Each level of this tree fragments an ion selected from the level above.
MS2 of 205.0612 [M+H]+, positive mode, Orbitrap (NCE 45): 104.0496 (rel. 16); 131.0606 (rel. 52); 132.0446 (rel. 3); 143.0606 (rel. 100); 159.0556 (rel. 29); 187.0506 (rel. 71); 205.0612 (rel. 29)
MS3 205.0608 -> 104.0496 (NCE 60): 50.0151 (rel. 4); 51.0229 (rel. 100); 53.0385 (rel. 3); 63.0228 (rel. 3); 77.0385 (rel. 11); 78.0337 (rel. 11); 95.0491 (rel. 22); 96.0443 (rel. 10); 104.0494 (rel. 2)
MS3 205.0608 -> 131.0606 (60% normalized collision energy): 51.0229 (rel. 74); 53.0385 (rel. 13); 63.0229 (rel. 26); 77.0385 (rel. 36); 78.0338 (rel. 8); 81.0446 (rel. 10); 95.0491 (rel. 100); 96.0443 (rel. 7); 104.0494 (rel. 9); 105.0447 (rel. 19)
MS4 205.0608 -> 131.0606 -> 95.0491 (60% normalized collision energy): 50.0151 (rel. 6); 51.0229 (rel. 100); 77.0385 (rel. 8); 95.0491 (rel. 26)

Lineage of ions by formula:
C10H9N2O3+ -(C2H2O3)-> C8H7N2+
Candidate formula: C10H8N2O3
Proposed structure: O=C(O)c1cc(-n2ccnc2)ccc1O
